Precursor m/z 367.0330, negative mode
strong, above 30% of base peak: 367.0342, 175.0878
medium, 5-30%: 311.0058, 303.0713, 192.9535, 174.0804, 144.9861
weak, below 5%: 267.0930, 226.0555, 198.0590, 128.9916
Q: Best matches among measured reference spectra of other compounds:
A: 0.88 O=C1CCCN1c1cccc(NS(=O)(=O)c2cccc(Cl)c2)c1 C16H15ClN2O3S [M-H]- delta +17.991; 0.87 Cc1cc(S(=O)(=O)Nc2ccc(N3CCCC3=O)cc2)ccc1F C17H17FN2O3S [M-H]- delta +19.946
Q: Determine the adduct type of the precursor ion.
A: [M-H]-
Q: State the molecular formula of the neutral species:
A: C16H14ClFN2O3S
Q: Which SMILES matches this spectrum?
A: O=C1CCCN1c1ccc(NS(=O)(=O)c2ccc(F)c(Cl)c2)cc1
Q: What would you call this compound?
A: 3-chloro-4-fluoro-N-[4-(2-oxopyrrolidin-1-yl)phenyl]benzene-1-sulfonamide
Q: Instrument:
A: Bruker timsTOF Pro 2
Q: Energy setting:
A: 40 eV
Q: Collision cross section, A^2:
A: 186.1
